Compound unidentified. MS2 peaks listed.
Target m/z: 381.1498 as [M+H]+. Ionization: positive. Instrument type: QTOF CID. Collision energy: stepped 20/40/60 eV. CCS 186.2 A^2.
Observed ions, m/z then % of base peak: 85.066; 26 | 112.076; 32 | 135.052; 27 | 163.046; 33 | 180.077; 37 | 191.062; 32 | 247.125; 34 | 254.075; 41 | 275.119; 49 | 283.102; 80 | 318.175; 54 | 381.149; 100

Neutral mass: 380.1415. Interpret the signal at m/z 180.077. C8H10N3O2+. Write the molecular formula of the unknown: C18H22ClFN4O2. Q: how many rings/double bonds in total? 9. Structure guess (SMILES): CC(C)CN(C(=O)c1cn(CC2CCOC2)nn1)c1ccc(F)c(Cl)c1.
